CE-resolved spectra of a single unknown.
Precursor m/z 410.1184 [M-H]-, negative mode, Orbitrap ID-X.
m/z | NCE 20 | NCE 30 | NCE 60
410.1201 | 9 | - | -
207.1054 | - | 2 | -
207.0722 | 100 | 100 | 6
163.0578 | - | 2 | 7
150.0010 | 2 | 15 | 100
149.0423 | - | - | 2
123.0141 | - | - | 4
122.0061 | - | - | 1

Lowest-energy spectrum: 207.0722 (C11H13NOS-) on top. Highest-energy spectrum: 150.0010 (C7H4NOS-) on top.
Question: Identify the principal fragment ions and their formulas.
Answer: 207.0722 C11H13NOS-, 150.0010 C7H4NOS-
Question: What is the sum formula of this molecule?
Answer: C21H21N3O4S
Question: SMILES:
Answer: CCCCC(=O)Nc1ccc(SCc2nnc(-c3ccc4c(c3)OCO4)o2)cc1
Question: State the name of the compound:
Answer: N-[4-({[5-(2H-1,3-BENZODIOXOL-5-YL)-1,3,4-OXADIAZOL-2-YL]METHYL}SULFANYL)PHENYL]PENTANAMIDE
